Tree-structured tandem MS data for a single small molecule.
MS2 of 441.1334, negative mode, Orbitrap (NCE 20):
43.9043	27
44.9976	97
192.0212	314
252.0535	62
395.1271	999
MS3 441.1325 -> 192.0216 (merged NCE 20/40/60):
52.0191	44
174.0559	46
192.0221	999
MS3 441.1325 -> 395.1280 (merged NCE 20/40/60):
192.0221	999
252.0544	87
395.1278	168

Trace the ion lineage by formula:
C22H22ClN4O4- -(C12H15N3O3)-> C10H7ClNO-
C22H22ClN4O4- -(CH2O2)-> C21H20ClN4O2-
ADDUCT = [M+HCOO]-
FORMULA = C21H21ClN4O2
SMILES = Cc1cc2cc(CNC(=O)NC3CC(=O)N(c4ccc(Cl)cc4)C3)ccc2[nH]1
